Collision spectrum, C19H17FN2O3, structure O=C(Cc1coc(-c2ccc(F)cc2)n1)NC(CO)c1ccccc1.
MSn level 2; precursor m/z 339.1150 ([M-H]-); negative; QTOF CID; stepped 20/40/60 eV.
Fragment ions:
• 95.025,40
• 137.041,2
• 162.036,4
• 190.055,3
• 218.050,38
• 266.099,11
• 309.105,100
• 321.105,5
• 339.116,12
Collision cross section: 187.8
